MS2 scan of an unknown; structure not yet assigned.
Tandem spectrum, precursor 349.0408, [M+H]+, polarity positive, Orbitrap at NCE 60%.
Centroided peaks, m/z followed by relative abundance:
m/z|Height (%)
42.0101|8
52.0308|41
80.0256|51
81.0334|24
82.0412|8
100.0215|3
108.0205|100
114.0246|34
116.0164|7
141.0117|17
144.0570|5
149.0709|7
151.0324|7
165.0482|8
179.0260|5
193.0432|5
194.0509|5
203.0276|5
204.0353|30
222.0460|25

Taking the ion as [M+H]+, the neutral mass is 349.0408 - 1.0073 = 348.0335 Da.
With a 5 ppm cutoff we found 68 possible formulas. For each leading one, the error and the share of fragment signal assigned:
C16H13ClN2O3S -0.1 ppm, 100%
C15H13N2O4PS +0.5 ppm, 100%
C8H15Cl2FN6O2S -0.9 ppm, 93%
C11H10F2N4O5S -1.4 ppm, 100%
C14H9FN4O4S +1.9 ppm, 99%
C16H13ClN2O3S or C15H13N2O4PS? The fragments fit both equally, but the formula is C16H13ClN2O3S (-0.1 ppm, RDBE 11).
Top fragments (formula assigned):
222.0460 C10H10N2O2S+, loss of C6H4ClO
204.0353 C10H8N2OS+, loss of C6H6ClO2
165.0482 C8H9N2S+, loss of C8H5ClO3
141.0117 C5H5N2OS+, loss of C11H9ClO2
114.0246 C4H6N2S+, loss of C12H8ClO3
81.0334 C5H5O+, loss of C11H9ClN2O2S
52.0308 C4H4+, loss of C12H10ClN2O3S
Pieces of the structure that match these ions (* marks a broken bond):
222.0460 *Cc1ccc(C(=O)Nc2ncc(C)s2)o1
141.0117 *C(=O)Nc1ncc(C)s1
114.0246 *Nc1ncc(C)s1
81.0334 *Cc1ccc(*)o1
Conclusion: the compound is Cc1cnc(NC(=O)c2ccc(COc3ccccc3Cl)o2)s1, formula C16H13ClN2O3S.
